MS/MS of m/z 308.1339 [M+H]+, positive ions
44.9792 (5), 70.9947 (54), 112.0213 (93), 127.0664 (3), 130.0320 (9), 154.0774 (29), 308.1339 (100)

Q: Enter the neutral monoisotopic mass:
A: 307.1267
Q: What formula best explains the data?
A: C14H18FN5S
Q: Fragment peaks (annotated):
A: 154.0774 C7H9FN3+; 112.0213 C5H6NS+
Q: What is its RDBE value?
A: 8
Q: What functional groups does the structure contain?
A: tertiary amine; piperazine; thiazole; pyrimidine; aryl fluoride
Q: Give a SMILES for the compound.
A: Cc1nc(CN2CCN(c3ncnc(C)c3F)CC2)cs1
Q: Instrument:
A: Orbitrap ID-X
Q: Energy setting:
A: stepped or merged NCE 20/30/45/60
